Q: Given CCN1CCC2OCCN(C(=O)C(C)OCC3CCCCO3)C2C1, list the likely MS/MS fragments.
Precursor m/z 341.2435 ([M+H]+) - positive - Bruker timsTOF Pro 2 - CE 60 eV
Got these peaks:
**HIGH** 79.055 [C6H7+], 81.071 [C6H9+], 82.066 [C5H8N+], 110.097 [C7H12N+], 112.076 [C6H10NO+]
**MID** 77.039 [C6H5+], 80.050 [C5H6N+], 84.082 [C5H10N+], 99.082 [C6H11O+], 108.082 [C7H10N+], 114.092 [C6H12NO+], 140.108 [C8H14NO+]
